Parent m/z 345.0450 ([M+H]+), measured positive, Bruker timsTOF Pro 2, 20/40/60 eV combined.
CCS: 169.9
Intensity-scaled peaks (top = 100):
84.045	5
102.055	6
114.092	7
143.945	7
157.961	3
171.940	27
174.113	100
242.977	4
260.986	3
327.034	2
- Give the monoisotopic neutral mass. 344.0372
- Assign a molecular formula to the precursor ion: C13H18BrN2O4+
- MS2 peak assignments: 174.113 C8H16NO3+, 171.940 C5H3BrNO+, 143.945 C4H3BrN+, 114.092 C6H12NO+, 102.055 C4H8NO2+
- Neutral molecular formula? C13H17BrN2O4
- Double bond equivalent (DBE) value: 6
- Substructures: carboxylic acid, amide, aryl bromide
- Connectivity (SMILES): O=C(O)CCN(C(=O)c1cc(Br)c[nH]1)C1CCOCC1
